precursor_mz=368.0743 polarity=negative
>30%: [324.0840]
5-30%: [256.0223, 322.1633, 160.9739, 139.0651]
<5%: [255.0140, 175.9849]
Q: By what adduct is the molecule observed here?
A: [M-H]-
Q: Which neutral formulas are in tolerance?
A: C18H16ClN5S (+0.2 ppm), C15H19N3O4S2 (-0.3 ppm), C8H16F4N5O5P (-2.6 ppm), C23H12FNO3 (+3.9 ppm), C16H9F2N7O2 (+8.1 ppm); 129 CHNOPSFCl formulas within 10 ppm
Q: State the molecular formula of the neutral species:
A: C15H19N3O4S2
Q: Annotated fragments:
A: 324.0840 C14H18N3O2S2-, 256.0223 C9H10N3O2S2-, 160.9739 C5H5O2S2-
Q: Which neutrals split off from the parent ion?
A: CO2 (carbon dioxide) to 324.0840
Q: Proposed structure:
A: Cc1sc(C(=O)O)cc1S(=O)(=O)Nc1cc(C)n(C(C)C2CC2)n1
Q: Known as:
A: 4-{[1-(1-cyclopropylethyl)-5-methyl-1H-pyrazol-3-yl]sulfamoyl}-5-methylthiophene-2-carboxylic acid
Q: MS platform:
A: Bruker timsTOF Pro 2
Q: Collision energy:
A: 20 eV
Q: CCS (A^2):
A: 259.8
